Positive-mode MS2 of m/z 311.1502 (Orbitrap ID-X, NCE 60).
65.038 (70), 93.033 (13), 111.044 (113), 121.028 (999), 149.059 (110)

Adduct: [M+H]+
Candidate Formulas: C17H18N4O2 (-0.2 ppm), C13H23FO7 (+0.5 ppm), C12H19ClN8 (+2.6 ppm); 18 CHNOPSFCl formulas within 5 ppm
Formula: C17H18N4O2
Fragments: 149.059 C9H9O2+, 121.028 C7H5O2+, 65.038 C5H5+
Smiles: CCOc1ccc(C(=O)Nc2nc3cccnc3n2CC)cc1
